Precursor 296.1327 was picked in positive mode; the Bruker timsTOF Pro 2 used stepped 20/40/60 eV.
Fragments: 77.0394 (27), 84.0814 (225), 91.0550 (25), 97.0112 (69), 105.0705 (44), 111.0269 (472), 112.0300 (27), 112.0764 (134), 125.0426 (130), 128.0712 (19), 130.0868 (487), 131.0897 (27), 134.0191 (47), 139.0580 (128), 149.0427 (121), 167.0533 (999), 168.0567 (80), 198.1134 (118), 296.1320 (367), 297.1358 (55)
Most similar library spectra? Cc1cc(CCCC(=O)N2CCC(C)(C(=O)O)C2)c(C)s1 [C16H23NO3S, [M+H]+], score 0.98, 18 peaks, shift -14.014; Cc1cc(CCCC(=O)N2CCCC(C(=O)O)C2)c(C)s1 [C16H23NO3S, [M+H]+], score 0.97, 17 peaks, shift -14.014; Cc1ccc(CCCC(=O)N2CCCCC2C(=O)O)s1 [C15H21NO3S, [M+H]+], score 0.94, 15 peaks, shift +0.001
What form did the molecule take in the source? [M+H]+
Deduce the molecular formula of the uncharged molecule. C15H21NO3S
Product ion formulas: 167.0533 C9H11OS+, 130.0868 C6H12NO2+, 111.0269 C6H7S+
Proposed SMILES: C1CC(C)(C(=O)O)CN1C(=O)CCCc1ccc(C)s1
Name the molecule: 3-methyl-1-[4-(5-methylthiophen-2-yl)butanoyl]pyrrolidine-3-carboxylic acid
